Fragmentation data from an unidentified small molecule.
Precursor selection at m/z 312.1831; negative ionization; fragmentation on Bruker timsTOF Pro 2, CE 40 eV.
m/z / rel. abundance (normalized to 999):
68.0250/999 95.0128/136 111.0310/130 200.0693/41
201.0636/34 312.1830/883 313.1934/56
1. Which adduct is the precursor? [M-H]-
2. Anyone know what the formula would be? C17H23N5O
3. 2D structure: O=C(NCc1ccccc1CN1CCCCCC1)c1c[nH]nn1
